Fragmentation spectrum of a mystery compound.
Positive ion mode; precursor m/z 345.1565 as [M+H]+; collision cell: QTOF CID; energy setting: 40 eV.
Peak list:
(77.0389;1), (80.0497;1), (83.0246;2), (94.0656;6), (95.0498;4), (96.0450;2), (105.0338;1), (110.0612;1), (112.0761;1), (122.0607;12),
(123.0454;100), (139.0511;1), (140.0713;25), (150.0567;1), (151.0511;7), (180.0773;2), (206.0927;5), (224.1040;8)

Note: [M+H]+ assumed; M = 345.1565 - 1.0073 = 344.1492 Da.
60 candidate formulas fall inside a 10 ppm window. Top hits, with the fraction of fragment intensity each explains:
C10H20N10O2S +0.2 ppm, 100%
C14H21FN4O5 -1.1 ppm, 100%
C17H20N4O4 +2.2 ppm, 100%
C15H25N2O5P -2.6 ppm, 100%
Equal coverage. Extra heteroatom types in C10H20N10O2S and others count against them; C17H20N4O4 stands (+2.2 ppm, RDBE 10).
Explaining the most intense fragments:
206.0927 C10H12N3O2+, loss of C7H9NO2
151.0511 C7H7N2O2+, loss of C10H14N2O2
140.0713 C7H10NO2+, loss of C10H11N3O2
123.0454 C7H7O2+, loss of C10H14N4O2
122.0607 C7H8NO+, loss of C10H13N3O3
95.0498 C6H7O+, loss of C11H14N4O3
94.0656 C6H8N+, loss of C11H13N3O4
Best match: CCc1ccoc1C(=O)N1CC(N2CC(c3nc(C)no3)CC2=O)C1 [C17H20N4O4]
